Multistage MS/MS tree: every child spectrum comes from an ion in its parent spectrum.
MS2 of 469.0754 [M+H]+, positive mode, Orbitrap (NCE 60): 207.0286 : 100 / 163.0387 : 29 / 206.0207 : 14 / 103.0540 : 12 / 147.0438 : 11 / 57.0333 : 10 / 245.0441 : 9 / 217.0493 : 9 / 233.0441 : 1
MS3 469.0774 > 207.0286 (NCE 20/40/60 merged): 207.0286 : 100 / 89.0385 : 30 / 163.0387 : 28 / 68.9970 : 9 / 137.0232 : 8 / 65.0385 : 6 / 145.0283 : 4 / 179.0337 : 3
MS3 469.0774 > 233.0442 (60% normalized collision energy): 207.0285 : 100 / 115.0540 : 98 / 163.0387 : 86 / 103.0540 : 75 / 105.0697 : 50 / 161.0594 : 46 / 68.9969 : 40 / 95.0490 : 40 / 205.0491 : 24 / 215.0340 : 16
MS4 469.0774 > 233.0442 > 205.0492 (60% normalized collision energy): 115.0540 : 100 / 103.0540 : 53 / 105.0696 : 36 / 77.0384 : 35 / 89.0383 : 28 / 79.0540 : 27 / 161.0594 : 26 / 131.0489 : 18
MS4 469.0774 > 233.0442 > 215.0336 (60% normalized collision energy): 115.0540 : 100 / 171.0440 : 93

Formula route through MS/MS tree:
C23H17O11+ -(C13H10O6)-> C10H7O5+
C23H17O11+ -(C11H8O6)-> C12H9O5+ -(CO)-> C11H9O4+
C23H17O11+ -(C11H8O6)-> C12H9O5+ -(H2O)-> C12H7O4+
1. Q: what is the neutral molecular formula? C23H16O11
2. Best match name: cromolyn
3. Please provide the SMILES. O=C(O)c1cc(=O)c2c(OCC(O)COc3cccc4oc(C(=O)O)cc(=O)c34)cccc2o1
